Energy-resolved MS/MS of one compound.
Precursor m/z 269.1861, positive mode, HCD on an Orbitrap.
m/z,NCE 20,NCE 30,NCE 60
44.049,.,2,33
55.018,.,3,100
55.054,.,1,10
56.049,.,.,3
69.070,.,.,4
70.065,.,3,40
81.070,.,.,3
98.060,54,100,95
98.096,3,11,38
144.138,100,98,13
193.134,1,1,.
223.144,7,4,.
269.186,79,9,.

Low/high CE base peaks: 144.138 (C8H18NO+) / 55.018 (C3H3O+).
1. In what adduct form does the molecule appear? [M+H]+
2. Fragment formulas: 144.138 C8H18NO+; 98.096 C6H12N+; 98.060 C5H8NO+; 70.065 C4H8N+; 55.054 C4H7+; 55.018 C3H3O+; 44.049 C2H6N+
3. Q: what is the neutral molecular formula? C14H24N2O3
4. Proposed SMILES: CCOCC1CCCN(C(=O)C2CCCC(=O)N2)C1
